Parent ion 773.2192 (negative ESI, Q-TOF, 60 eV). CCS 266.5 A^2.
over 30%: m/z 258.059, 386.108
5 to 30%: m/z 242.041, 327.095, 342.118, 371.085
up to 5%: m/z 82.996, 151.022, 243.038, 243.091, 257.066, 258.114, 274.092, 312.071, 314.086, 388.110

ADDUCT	[2M-H]-
FORMULA	C20H21NO5S
FRAGMENTS	342.118 C19H20NO3S-; 312.071 C17H14NO3S-; 274.092 C15H16NO2S-; 258.059 C14H12NO2S-; 242.041 C14H10O2S-; 82.996 C4H3S-
SMILES	COc1cc2c(cc1OC)C(c1cccs1)N(C(=O)C1CC1C(=O)O)CC2
